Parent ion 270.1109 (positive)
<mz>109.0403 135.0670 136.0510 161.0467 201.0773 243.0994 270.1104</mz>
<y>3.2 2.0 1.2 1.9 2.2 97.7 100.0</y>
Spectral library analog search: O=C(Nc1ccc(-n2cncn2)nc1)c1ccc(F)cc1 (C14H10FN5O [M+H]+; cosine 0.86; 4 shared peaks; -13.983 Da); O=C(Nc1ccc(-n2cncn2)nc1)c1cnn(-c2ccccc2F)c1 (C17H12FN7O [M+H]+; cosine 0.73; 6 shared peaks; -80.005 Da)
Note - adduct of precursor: [M+H]+
Formulas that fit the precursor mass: C11H16ClN5O (-2.7 ppm), C12H11N7O (+4.1 ppm), C8H17ClFN5O2 (-6.9 ppm), C10H21Cl2N3O (-9.5 ppm); 27 CHNOPSFCl formulas within 10 ppm
Anyone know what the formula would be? C12H11N7O
Annotate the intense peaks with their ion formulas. 109.0403 C5H5N2O+
Total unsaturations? 11
Which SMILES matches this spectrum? Cn1cc(C(=O)Nc2ccc(-n3cncn3)nc2)cn1
Assigned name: 1-methyl-N-[6-(1H-1,2,4-triazol-1-yl)pyridin-3-yl]-1H-pyrazole-4-carboxamide
MS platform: Bruker timsTOF Pro 2
Collision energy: 20 eV
Collision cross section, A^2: 170.0
